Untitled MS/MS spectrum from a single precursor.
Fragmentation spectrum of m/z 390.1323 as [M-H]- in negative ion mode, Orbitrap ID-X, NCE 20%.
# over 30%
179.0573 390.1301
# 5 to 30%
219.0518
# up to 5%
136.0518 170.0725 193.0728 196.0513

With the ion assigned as [M-H]-, the free molecule has mass 390.1323 + 1.0073 = 391.1396.
Entry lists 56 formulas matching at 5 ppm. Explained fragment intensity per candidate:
C19H17N7O3 +0.7 ppm, 100%
C19H25N3O2S2 +1.9 ppm, 100%
C16H18FN7O4 -2.2 ppm, 100%
C11H21N9O5S +2.4 ppm, 100%
Result: C19H17N7O3 (+0.7 ppm, RDBE 15). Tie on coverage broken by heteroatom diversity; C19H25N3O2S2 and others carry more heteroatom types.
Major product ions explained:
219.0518 C9H7N4O3-, loss of C10H9N3
196.0513 C11H6N3O-, loss of C8H10N4O2
179.0573 C7H7N4O2-, loss of C12H9N3O
Substructure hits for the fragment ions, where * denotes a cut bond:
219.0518 *C(=O)Cn1cnc2c1c(=O)n(C)c(=O)n2C
196.0513 *C(=O)Nc1ccc(-c2ccccc2)nn1
179.0573 *n1cnc2c1c(=O)n(C)c(=O)n2C
Formula C19H17N7O3 - structure Cn1c(=O)c2c(ncn2CC(=O)Nc2ccc(-c3ccccc3)nn2)n(C)c1=O.
